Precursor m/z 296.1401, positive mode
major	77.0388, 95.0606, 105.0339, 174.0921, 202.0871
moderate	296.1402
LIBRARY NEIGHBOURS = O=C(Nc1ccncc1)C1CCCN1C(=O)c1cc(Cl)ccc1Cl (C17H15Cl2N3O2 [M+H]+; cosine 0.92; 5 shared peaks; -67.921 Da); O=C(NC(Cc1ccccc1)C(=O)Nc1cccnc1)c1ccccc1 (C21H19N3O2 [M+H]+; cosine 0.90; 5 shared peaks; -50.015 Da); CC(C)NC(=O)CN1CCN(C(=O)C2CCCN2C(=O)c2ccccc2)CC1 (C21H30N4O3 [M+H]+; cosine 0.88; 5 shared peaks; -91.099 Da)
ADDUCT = [M+H]+
FORMULA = C17H17N3O2
FRAGMENTS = 202.0871 C12H12NO2+; 105.0339 C7H5O+; 95.0606 C5H7N2+
GROUPS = amide, benzene ring, pyridine, pyrrolidine
SMILES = c1ccccc1C(=O)N1CCCC1C(=O)Nc1ccncc1
INSTRUMENT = Bruker timsTOF Pro 2
COLLISION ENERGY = 20/40/60 eV combined
CCS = 173.5
